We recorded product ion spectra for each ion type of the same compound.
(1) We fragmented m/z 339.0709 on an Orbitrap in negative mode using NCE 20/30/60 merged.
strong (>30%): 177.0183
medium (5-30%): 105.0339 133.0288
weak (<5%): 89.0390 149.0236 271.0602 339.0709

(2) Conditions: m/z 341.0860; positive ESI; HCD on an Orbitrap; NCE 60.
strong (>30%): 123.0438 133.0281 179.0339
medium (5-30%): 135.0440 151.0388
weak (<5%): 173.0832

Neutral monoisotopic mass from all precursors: 340.0782 from 339.0709 as [M-H]-, 340.0787 from 341.0860 as [M+H]+.
- Give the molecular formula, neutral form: C15H16O9
- Peak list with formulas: from the [M-H]- precursor, 271.0602 C15H11O5-, 177.0183 C9H5O4-, 133.0288 C8H5O2-
- State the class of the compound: Coumarins and derivatives
- What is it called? Cichoriin
- Top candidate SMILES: O=c1ccc2cc(O)c(OC3OC(CO)C(O)C(O)C3O)cc2o1
- Most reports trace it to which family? Asteraceae
